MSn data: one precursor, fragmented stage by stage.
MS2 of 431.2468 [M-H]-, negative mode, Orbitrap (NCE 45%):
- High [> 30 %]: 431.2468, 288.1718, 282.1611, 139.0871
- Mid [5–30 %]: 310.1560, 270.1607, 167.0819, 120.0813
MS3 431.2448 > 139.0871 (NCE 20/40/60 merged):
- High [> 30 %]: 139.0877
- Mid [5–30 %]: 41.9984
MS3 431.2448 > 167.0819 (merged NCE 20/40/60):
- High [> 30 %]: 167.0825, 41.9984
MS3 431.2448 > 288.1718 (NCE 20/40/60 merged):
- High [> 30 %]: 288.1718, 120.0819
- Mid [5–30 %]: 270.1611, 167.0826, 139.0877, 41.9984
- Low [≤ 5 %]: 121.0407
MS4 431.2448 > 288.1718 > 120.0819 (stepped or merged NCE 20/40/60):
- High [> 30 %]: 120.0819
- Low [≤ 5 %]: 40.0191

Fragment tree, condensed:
C26H31N4O2- -(C19H20N2O)-> C7H11N2O-
C26H31N4O2- -(C18H20N2)-> C8H11N2O2-
C26H31N4O2- -(C10H9N)-> C16H22N3O2- -(C8H12N2O2)-> C8H10N-
{"formula": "C26H32N4O2", "smiles": "C1CC(C(=O)NCCc2c[nH]c3ccccc23)CCN1CC(=O)Nc1cc(C)cc(C)c1"}
